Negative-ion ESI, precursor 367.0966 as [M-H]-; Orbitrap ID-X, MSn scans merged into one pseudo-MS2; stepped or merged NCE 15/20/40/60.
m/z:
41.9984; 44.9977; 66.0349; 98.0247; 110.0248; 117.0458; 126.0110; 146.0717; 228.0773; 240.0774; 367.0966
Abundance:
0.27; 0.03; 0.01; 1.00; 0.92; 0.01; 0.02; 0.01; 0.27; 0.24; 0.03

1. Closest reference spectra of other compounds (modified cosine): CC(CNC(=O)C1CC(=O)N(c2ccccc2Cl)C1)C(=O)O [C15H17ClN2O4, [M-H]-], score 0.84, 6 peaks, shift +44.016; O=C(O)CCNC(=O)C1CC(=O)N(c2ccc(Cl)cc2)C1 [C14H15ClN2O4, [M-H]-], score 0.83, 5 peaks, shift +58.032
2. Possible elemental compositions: C19H17ClN4O2 (-0.3 ppm), C11H19Cl2FN8O (-1.1 ppm), C8H23F2N6O2PS2 (+2.5 ppm), C14H20ClF3N4S (-2.9 ppm); 66 CHNOPSFCl formulas within 5 ppm
3. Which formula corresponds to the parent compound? C19H17ClN4O2
4. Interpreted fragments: 240.0774 C13H10N3O2-; 228.0773 C12H10N3O2-; 110.0248 C5H4NO2-; 98.0247 C4H4NO2-; 41.9984 CNO-
5. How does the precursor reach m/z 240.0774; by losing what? C6H6ClN
6. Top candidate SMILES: [nH]1c(CNC(=O)C2CC(=O)N(c3ccc(Cl)cc3)C2)nc2ccccc12
7. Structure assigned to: N-[(1H-1,3-benzodiazol-2-yl)methyl]-1-(4-chlorophenyl)-5-oxopyrrolidine-3-carboxamide
